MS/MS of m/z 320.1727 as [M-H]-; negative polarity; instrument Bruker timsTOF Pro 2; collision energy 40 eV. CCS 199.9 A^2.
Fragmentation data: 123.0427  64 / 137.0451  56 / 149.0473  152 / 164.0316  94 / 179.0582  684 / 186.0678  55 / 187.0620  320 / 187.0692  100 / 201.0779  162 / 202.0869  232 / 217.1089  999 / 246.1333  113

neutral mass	321.1801
precursor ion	C15H22N5O3-
fragments	246.1333 C12H16N5O-; 123.0427 C7H7O2-
neutral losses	C3H6O2 (C3H6O2 (methyl acetate or propionic acid)) to 246.1333
formula	C15H23N5O3
rdbe	7
groups	amide, methoxy, aniline nitrogen, piperidine, pyrimidine
smiles	COc1ncnc(N(C)C)c1NC(=O)C1CCCN(C(C)=O)C1
